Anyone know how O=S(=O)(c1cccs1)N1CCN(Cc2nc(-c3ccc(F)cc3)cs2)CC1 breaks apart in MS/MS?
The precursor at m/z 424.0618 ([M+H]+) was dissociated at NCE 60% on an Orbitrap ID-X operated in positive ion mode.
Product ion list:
56.0495 13 C3H6N+
68.0494 2 C4H6N+
69.0572 2 C4H7N+
70.0650 3 C4H8N+
82.0524 3 C4H6N2+
83.0603 7 C4H7N2+
97.0106 75
97.0760 84 C5H9N2+
98.0837 13 C5H10N2+
138.9945 15
146.9570 5 C4H3O2S2+
152.0090 100
192.0278 37 C10H7FNS+
245.0414 65 C9H13N2O2S2+
